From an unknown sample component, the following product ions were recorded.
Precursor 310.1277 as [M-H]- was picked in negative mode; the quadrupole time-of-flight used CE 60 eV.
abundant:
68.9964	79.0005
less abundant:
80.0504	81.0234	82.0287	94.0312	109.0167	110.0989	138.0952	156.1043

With [M-H]- as the ion type, we get M = 310.1277 + 1.0073 = 311.1350.
Taking C13H20F3NO4 from the 30 candidates at 10 ppm (+1.7 ppm error, RDBE 3).
Fragment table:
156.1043 C8H14NO2-, loss of C5H5F3O2
110.0989 C7H12N-, loss of C6H7F3O4
109.0167 C5H3NO2-, loss of C8H16F3O2
82.0287 C4H4NO-, loss of C9H15F3O3
80.0504 C5H6N-, loss of C8H13F3O4
79.0005 C2HF2O-, loss of C11H18FNO3
68.9964 CF3-, loss of C12H19NO4
Substructure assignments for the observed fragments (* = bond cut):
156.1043 *N1CCCCC1CCC(=O)O
110.0989 *CCC1CCCCN1*
80.0504 *C1CCCCN1*
68.9964 *C(F)(F)F
Record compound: 3-{1-[2-(2,2,2-trifluoroethoxy)propanoyl]piperidin-2-yl}propanoic acid [C13H20F3NO4] CC(OCC(F)(F)F)C(=O)N1CCCCC1CCC(=O)O
